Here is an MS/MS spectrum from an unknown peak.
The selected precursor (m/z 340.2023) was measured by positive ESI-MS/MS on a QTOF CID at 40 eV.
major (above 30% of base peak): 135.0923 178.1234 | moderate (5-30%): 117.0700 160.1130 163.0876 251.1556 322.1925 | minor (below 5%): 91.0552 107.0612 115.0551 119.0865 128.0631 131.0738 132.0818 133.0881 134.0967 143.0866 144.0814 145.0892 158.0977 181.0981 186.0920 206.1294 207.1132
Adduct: [M+H]+
Formula: C20H25N3O2
Groups: amide, benzene ring, morpholine, pyrazole
Smiles: CC1(c2ccccc2)CN(C(=O)Cc2n[nH]c3c2CCCC3)CCO1
